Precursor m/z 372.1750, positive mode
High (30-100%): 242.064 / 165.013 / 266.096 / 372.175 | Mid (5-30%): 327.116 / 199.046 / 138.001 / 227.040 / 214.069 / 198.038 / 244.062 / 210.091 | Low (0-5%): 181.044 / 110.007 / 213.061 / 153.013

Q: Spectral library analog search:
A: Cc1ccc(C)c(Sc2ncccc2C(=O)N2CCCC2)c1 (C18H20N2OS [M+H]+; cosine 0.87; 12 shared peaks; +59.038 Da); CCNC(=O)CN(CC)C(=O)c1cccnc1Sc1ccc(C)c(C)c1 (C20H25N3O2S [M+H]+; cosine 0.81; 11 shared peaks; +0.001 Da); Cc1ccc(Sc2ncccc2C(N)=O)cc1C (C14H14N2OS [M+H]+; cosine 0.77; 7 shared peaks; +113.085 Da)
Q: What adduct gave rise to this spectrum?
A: [M+H]+
Q: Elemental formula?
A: C20H25N3O2S
Q: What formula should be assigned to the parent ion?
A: C20H26N3O2S+
Q: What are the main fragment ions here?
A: 327.116 C18H19N2O2S+, 266.096 C12H16N3O2S+, 242.064 C14H12NOS+, 199.046 C12H9NS+, 138.001 C6H4NOS+
Q: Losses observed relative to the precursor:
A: C2H7N (dimethylamine or ethylamine) to 327.116
Q: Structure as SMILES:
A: N(CC)(CC(=O)NCC)C(=O)c1cccnc1Sc1ccc(C)cc1C
Q: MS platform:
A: Bruker timsTOF Pro 2
Q: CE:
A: 20/40/60 eV combined
Q: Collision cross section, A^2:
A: 192.3
